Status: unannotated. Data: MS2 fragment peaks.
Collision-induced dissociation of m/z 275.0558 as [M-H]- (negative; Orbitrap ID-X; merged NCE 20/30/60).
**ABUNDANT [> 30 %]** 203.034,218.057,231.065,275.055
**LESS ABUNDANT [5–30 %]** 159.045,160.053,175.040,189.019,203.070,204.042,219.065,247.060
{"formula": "C14H12O6", "class": "Benzofuranones", "groups": "lactone; ketone; phenol; alcohol; methoxy; benzene ring", "smiles": "COc1cc(O)c2c(c1)C1(OC2=O)C(C)=CC(=O)C1O", "name": "Talaroflavone", "main_genus": "Alternaria"}
